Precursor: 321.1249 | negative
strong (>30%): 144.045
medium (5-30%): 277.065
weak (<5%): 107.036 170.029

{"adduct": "[M-H]-", "neutral_mass": "322.1317", "formula": "C19H18N2O3", "smiles": "CCCOc1cccc(NC(=O)c2c[nH]c(=O)c3ccccc23)c1", "name": "1-oxo-N-(3-propoxyphenyl)-1,2-dihydroisoquinoline-4-carboxamide", "instrument": "Bruker timsTOF Pro 2", "collision_energy": "40 eV", "ccs": "190.2"}
